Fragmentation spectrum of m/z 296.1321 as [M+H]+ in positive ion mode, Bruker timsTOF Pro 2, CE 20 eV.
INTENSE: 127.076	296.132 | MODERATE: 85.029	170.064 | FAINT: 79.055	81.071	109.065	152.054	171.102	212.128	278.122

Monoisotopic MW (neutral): 295.1242
Assign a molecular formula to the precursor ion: C15H22NO3S+
What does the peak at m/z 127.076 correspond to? C7H11O2+
What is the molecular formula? C15H21NO3S
Canonical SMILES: O=C(CCC1CCCO1)N1CCOC(c2cccs2)C1
Q: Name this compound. 3-(oxolan-2-yl)-1-[2-(thiophen-2-yl)morpholin-4-yl]propan-1-one
